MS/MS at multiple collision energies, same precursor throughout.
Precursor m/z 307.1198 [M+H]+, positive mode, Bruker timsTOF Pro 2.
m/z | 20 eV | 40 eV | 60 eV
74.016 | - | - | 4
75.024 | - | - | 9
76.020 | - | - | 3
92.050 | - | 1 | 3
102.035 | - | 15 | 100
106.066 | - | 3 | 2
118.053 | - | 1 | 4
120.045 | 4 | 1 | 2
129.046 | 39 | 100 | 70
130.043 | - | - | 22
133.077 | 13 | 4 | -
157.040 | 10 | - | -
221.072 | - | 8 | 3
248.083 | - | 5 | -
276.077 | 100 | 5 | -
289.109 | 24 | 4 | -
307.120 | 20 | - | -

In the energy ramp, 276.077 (C16H10N3O2+) starts as the base peak and 102.035 (C7H4N+) ends as it.
Fragments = 289.109 C17H13N4O+; 276.077 C16H10N3O2+; 133.077 C8H9N2+; 129.046 C8H5N2+; 102.035 C7H4N+
Formula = C17H14N4O2
Smiles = CNC(=O)c1cccc(NC(=O)c2cnc3ccccc3n2)c1
Name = N-[3-(methylcarbamoyl)phenyl]quinoxaline-2-carboxamide
